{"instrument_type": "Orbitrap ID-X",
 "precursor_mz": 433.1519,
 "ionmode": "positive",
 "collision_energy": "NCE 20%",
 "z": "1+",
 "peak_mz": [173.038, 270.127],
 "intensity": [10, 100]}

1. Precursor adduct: [M+H]+
2. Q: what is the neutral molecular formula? C18H23F3N4O3S
3. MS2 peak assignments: 270.127 C12H20N3O2S+, 173.038 C6H9N2O2S+
4. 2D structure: c1(OCC2CCN(S(=O)(=O)c3c(C)nn(C)c3C)CC2)cccc(C(F)(F)F)n1
